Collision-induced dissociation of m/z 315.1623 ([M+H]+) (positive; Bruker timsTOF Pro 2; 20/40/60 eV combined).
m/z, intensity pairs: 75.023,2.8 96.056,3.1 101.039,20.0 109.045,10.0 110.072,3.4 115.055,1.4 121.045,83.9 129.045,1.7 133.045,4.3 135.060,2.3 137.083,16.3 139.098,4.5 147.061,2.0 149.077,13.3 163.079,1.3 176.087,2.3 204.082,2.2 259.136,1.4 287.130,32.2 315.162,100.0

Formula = C17H19FN4O
Groups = amide, benzene ring, aryl fluoride
Smiles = Cc1nnc2n1CCN(C(=O)C1(c3ccc(F)cc3)CCC1)C2
